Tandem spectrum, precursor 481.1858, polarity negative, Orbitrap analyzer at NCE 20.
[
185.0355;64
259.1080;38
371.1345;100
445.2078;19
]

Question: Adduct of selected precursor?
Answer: [M+Cl]-
Question: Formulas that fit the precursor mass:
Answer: C22H30N4O6 (-0.3 ppm), C25H35ClN2OS (+1.2 ppm), C28H28F2N2O (-1.3 ppm), C15H36ClN6O5P (-2.1 ppm), C23H31FN4O2S (+2.7 ppm); 72 CHNOPSFCl formulas within 5 ppm
Question: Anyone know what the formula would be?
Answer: C22H30N4O6
Question: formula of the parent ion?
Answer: C22H30ClN4O6-
Question: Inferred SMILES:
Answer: CC(C)(C)OC(=O)Nc1ccc(-c2cc(C(=O)NCCCCCCC(=O)NO)no2)cc1
